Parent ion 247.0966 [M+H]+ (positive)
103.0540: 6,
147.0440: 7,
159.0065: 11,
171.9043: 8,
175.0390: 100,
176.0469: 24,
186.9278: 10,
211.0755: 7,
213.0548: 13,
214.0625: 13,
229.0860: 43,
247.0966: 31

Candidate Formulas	C14H14O4 (+0.5 ppm), C9H15ClN4O2 (+3.9 ppm), C15H10N4 (-5.0 ppm); 10 CHNOPSFCl formulas within 5 ppm
Formula	C14H14O4
Fragments	229.0860 C14H13O3+; 214.0625 C13H10O3+; 213.0548 C13H9O3+; 176.0469 C10H8O3+; 175.0390 C10H7O3+
Groups	alcohol, benzene ring
Name	Nodakenetin
Smiles	CC(C)(O)C1Cc2cc3ccc(=O)oc3cc2O1
Reported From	Angelica gigas, Angelica decursiva and 52 more
Instrument	Orbitrap ID-X
Collision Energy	NCE 45
